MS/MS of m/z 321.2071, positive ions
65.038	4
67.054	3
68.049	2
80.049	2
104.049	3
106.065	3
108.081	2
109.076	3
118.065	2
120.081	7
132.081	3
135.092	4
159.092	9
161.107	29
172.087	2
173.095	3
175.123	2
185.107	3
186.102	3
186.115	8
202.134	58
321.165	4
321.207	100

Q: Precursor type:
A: [M+H]+
Q: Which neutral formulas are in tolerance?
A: C12H25F5N4 (-0.4 ppm), C20H24N4 (-0.9 ppm), C17H33FS2 (-3.0 ppm), C17H30F2OS (+4.0 ppm); 9 CHNOPSFCl formulas within 5 ppm
Q: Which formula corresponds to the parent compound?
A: C20H24N4
Q: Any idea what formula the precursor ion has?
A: C20H25N4+
Q: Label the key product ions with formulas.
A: 202.134 C12H16N3+; 186.115 C12H14N2+; 186.102 C11H12N3+; 185.107 C12H13N2+; 161.107 C10H13N2+; 159.092 C10H11N2+; 135.092 C8H11N2+; 120.081 C8H10N+
Q: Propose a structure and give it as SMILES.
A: C1CC1c1nc2c(c(N3CCN(c4ccccc4)CC3)n1)CCC2
Q: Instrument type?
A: Orbitrap ID-X, MSn scans merged into one pseudo-MS2
Q: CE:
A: merged NCE 20/40/60
